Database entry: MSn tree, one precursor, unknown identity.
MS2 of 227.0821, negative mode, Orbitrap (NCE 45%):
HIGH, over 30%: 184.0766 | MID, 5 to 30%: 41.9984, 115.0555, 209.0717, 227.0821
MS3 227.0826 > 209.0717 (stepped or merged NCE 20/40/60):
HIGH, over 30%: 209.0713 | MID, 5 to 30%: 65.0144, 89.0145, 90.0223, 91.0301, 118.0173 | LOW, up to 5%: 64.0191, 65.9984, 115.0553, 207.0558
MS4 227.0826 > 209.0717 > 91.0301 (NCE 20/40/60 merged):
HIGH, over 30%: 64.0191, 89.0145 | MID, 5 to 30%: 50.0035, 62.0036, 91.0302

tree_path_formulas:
C13H11N2O2- -(H2O)-> C13H9N2O- -(C8H6O)-> C5H3N2-
adduct	[M-H]-
formula	C13H12N2O2
np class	Alkaloids > Nicotinic acid alkaloids
smiles	O=c1cc(Cc2ccccc2)[nH]cc1C(N)=O
name	Aspernigrin A
